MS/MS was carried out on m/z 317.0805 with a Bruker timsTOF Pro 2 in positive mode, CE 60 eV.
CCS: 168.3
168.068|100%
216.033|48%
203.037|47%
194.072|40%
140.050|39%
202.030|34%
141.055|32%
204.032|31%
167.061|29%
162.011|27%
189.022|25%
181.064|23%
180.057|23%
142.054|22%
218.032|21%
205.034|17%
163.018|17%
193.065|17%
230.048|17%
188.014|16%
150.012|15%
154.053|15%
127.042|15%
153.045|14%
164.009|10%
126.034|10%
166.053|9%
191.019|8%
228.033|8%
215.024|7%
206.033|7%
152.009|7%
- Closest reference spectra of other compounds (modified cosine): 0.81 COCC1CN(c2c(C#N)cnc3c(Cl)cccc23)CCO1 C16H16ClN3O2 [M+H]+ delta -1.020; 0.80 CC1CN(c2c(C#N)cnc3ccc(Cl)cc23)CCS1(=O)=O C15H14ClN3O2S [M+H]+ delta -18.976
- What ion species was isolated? [M+H]+
- Assigned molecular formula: C15H13ClN4O2
- Present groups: amide; nitrile; benzene ring; pyridine; morpholine; aryl chloride
- Structure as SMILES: N#Cc1cnc2ccc(Cl)cc2c1N1CCOC(C(N)=O)C1
